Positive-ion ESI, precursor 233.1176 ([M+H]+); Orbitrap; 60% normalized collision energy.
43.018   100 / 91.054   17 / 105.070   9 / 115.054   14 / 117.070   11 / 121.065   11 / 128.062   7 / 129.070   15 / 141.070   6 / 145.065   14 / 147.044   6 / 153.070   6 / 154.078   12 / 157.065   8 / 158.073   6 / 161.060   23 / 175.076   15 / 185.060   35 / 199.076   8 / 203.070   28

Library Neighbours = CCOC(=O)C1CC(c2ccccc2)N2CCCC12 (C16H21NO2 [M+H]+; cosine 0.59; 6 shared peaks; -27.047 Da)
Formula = C14H16O3
Fragments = 203.070 C12H11O3+, 185.060 C12H9O2+, 175.076 C11H11O2+, 161.060 C10H9O2+, 145.065 C10H9O+, 129.070 C10H9+, 91.054 C7H7+, 43.018 C2H3O+
Diagnostic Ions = 91.054 = benzyl/tropylium
Class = Benzopyrans / 1-benzopyrans
Np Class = Terpenoids > Meroterpenoids
Smiles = COc1cc2c(cc1C(C)=O)C=CC(C)(C)O2
Name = Encecalin
Main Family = Asteraceae
